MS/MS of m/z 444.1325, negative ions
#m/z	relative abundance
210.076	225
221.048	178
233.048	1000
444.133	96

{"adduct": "[M-H]-", "formula": "C22H24ClN3O5", "fragments": "233.048 C12H10ClN2O-, 221.048 C11H10ClN2O-, 210.076 C10H12NO4-", "class": "Organoheterocyclic compounds / Piperidines", "smiles": "COc1cc(C(=O)N2CCC3(CC2)NC(=O)c2ccc(Cl)cc2N3)cc(OC)c1OC", "name": "7'-CHLORO-1-(3,4,5-TRIMETHOXYBENZOYL)-3',4'-DIHYDRO-1'H-SPIRO[PIPERIDINE-4,2'-QUINAZOLIN]-4'-ONE", "instrument": "Orbitrap ID-X", "collision_energy": "20% (normalized)"}
